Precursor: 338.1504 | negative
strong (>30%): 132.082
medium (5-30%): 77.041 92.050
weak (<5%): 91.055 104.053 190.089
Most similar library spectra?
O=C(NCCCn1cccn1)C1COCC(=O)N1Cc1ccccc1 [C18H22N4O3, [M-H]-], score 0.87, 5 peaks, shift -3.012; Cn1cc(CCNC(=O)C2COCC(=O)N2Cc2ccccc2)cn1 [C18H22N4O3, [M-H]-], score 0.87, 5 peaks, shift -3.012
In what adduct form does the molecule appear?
[M-H]-
Formula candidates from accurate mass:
C19H21N3O3 (-1.8 ppm), C14H24F3N3OS (-4.5 ppm), C9H22FN9O2S (-7.2 ppm); 45 CHNOPSFCl formulas within 10 ppm
Candidate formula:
C19H21N3O3
Putative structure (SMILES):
c1cccc(CN2C(=O)COCC2C(=O)NCCc2cccnc2)c1
Instrument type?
Bruker timsTOF Pro 2
Which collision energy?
40 eV
Collision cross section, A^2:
183.0
